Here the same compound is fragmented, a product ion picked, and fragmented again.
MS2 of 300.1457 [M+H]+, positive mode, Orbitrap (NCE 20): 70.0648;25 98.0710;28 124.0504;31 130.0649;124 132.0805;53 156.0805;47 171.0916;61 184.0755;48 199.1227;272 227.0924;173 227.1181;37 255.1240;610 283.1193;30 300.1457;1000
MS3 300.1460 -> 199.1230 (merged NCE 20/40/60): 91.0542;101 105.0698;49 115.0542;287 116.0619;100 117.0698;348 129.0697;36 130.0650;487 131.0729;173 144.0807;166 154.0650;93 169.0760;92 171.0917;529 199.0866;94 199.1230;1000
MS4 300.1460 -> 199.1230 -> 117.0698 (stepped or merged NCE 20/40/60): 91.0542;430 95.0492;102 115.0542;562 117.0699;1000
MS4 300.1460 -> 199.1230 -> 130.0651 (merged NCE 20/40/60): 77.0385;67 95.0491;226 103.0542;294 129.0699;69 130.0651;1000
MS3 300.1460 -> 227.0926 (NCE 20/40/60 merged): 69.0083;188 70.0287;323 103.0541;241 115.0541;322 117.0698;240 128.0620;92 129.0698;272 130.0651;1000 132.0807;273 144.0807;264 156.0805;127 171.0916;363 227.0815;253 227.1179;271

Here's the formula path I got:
C15H18N5O2+ -(C3H7NO)-> C12H11N4O+
{"formula": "C15H17N5O2", "smiles": "CCn1nncc1C(=O)N1Cc2ccccc2CC1C(N)=O"}
